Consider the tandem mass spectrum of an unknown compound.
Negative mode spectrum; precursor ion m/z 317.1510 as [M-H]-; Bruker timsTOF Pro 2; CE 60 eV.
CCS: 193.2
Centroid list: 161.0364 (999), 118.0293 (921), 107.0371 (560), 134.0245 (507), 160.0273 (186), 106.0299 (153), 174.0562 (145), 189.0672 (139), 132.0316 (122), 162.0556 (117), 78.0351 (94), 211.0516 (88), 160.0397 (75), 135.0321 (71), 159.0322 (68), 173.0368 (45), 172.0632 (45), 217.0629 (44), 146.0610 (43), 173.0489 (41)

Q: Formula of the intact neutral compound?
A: C17H22N2O4
Q: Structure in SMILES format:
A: COc1ccc(NC(=O)CC2CCCO2)c(C(=O)NC2CC2)c1
